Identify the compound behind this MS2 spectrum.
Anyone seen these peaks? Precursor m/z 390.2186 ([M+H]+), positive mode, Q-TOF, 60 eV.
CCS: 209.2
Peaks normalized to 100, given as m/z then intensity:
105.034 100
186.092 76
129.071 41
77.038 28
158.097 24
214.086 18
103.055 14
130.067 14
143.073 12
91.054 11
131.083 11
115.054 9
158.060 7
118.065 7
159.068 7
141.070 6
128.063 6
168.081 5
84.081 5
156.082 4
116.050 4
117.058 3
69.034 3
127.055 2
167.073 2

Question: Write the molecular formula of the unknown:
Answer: C24H27N3O2
Question: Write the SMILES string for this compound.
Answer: O=C(CCCc1ncc(-c2ccccc2)o1)N1CCC(Nc2ccccc2)CC1
Question: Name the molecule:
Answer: 4-(5-phenyl-1,3-oxazol-2-yl)-1-[4-(phenylamino)piperidin-1-yl]butan-1-one
